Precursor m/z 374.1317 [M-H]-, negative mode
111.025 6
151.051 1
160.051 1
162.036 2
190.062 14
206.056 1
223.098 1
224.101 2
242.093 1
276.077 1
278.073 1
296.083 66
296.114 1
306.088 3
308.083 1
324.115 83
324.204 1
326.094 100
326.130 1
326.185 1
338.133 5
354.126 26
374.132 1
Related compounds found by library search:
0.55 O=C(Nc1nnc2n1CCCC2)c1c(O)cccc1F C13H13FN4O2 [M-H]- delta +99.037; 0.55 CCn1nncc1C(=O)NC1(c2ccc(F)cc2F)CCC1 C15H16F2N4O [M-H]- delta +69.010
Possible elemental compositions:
C19H19F2N3O3 (-1.3 ppm), C13H27ClFN3O4S (-1.4 ppm), C14H31ClNO4PS (-2.7 ppm), C12H19F2N9OS (-3.1 ppm), C17H19ClFN7 (+4.1 ppm); 52 CHNOPSFCl formulas within 5 ppm
State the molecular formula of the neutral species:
C19H19F2N3O3
Peak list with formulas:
354.126 C19H17FN3O3-, 326.094 C17H13FN3O3-, 324.115 C18H15FN3O2-
Double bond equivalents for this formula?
11
Substructures:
amide; benzene ring; pyrimidine; aryl fluoride
Structure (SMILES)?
O=c1[nH]c(CNC(=O)C2(c3c(F)cccc3F)CCC2)nc2c1COCC2
Which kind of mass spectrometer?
Orbitrap ID-X
Collision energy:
30% (normalized)
